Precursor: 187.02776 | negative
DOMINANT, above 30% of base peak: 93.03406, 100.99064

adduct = [M-H]-
candidate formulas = C6H9N2O3P (-0.2 ppm), C7H9ClN2O2 (-1.2 ppm), C5H5FN4O3 (+2.5 ppm)
formula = C7H9ClN2O2
precursor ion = C7H8ClN2O2-
smiles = CC(C)(C(=O)O)n1cc(Cl)cn1
instrument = Orbitrap ID-X
collision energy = 60% (normalized)
